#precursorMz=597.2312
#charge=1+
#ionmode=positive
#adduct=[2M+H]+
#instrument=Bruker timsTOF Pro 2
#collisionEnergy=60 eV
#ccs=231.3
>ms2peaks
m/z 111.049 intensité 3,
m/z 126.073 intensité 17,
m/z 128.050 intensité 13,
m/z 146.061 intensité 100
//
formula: C17H15FN2O2
smiles: CN(C(=O)C1CC(=O)Nc2ccccc21)c1ccccc1F
